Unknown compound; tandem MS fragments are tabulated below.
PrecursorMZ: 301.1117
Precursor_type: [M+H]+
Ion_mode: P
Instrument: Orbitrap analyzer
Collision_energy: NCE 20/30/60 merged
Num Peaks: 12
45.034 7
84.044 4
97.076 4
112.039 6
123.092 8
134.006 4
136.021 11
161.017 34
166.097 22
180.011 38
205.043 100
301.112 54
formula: C15H16N4OS
smiles: Cc1cc(C)n(CCNC(=O)c2nc3ccccc3s2)n1
